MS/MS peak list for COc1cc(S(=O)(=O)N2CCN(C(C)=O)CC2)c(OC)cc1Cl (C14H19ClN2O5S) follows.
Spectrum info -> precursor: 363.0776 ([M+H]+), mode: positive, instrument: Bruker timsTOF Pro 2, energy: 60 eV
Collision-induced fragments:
STRONG	85.076 [C4H9N2+]	77.038 [C6H5+]	125.987	111.000 [C6H4Cl+]	108.057
MEDIUM	124.052	159.021 [C7H8ClO2+]	68.049 [C4H6N+]	75.023	141.011 [C7H6ClO+]
